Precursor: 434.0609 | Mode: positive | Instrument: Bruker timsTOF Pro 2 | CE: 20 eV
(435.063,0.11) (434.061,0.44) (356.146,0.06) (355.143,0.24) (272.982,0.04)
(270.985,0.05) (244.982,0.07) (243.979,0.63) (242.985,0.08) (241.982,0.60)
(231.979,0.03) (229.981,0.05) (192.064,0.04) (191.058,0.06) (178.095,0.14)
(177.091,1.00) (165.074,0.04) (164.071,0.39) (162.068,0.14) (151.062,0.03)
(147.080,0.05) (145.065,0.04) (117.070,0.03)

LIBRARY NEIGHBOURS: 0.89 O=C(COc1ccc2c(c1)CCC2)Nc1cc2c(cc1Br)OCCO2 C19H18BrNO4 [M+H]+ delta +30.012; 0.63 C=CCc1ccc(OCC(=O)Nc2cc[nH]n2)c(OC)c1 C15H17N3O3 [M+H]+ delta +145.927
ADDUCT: [M+H]+
NEUTRAL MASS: 433.0525
FORMULA: C20H20BrNO5
PRECURSOR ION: C20H21BrNO5+
FRAGMENTS: 241.982 C9H9BrNO2+, 177.091 C11H13O2+, 164.071 C9H10NO2+
RDBE: 11
SMILES: C=CCc1ccc(OCC(=O)Nc2cc3c(cc2Br)OCCO3)c(OC)c1
NAME: N-(7-bromo-2,3-dihydro-1,4-benzodioxin-6-yl)-2-[2-methoxy-4-(prop-2-en-1-yl)phenoxy]acetamide
